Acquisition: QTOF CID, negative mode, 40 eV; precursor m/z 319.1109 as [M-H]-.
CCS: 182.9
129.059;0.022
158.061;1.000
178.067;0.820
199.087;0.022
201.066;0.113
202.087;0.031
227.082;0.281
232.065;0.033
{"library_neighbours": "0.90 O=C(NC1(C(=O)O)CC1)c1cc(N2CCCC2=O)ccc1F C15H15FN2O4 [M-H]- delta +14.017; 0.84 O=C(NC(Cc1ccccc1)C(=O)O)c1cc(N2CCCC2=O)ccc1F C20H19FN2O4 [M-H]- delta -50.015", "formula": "C16H17FN2O4", "smiles": "O=C(NC1(C(=O)O)CCC1)c1cc(N2CCCC2=O)ccc1F"}
